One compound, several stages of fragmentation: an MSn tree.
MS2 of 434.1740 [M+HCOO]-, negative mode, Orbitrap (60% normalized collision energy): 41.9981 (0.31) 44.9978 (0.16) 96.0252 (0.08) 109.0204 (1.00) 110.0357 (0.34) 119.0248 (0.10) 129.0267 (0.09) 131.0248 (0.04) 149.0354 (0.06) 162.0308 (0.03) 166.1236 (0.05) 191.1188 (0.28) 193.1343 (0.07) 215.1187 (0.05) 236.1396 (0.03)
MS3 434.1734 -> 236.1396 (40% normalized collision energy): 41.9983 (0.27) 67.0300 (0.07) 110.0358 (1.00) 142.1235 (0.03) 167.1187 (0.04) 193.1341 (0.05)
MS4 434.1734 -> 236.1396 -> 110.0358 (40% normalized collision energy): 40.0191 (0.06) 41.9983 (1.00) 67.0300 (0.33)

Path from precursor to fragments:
C18H26F2N3O7- -(C6H8F2O5)-> C12H18N3O2- -(C8H14O)-> C4H4N3O-
Question: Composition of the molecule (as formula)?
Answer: C17H25F2N3O5
Question: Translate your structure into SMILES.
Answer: CCCC(CCC)C(=O)Nc1ccn(C2OC(CO)C(O)C2(F)F)c(=O)n1
